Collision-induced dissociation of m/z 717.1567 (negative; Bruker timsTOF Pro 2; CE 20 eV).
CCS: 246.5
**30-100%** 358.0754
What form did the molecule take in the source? [2M-H]-. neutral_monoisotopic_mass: 359.0827. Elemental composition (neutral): C18H17NO5S. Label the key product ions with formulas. 358.0754 C18H16NO5S-.
